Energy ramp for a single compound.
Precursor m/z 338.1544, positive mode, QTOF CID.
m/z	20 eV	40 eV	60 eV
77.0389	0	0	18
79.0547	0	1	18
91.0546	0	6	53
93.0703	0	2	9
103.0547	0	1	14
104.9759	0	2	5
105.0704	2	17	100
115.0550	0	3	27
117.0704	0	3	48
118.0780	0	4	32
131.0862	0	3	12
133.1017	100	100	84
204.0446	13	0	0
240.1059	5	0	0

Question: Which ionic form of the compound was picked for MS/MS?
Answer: [M+H]+
Question: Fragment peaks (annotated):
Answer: 133.1017 C10H13+; 131.0862 C10H11+; 118.0780 C9H10+; 117.0704 C9H9+; 115.0550 C9H7+; 77.0389 C6H5+
Question: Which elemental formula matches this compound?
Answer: C16H23N3O3S
Question: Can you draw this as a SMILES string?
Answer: CCc1noc(CN(C)S(=O)(=O)c2c(C)c(C)cc(C)c2C)n1
Question: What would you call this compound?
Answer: N-[(3-ethyl-1,2,4-oxadiazol-5-yl)methyl]-N,2,3,5,6-pentamethylbenzene-1-sulfonamide
